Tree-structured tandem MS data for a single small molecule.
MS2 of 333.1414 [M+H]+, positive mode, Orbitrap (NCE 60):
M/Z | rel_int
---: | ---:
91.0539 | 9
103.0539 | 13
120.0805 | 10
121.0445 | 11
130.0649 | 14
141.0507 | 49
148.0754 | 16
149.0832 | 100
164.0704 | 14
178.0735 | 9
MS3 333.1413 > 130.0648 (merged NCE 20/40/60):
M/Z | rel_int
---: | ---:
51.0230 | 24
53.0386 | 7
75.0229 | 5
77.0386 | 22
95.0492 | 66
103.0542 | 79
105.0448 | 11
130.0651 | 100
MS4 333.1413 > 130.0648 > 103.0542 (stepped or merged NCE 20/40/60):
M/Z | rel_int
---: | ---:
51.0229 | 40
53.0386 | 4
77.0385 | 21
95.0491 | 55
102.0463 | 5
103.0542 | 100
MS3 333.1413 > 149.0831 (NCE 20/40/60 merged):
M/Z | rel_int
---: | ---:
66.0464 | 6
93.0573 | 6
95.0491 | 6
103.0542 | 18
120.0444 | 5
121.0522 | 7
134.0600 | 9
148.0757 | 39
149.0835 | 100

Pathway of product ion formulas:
C18H19F2N2O2+ -(C9H11F2NO2)-> C9H8N+ -(CHN)-> C8H7+
C18H19F2N2O2+ -(C9H8F2NO)-> C9H11NO+
formula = C18H18F2N2O2
smiles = O=C(NCCc1cccc(F)c1F)c1cc(=O)[nH]c2c1CCCC2
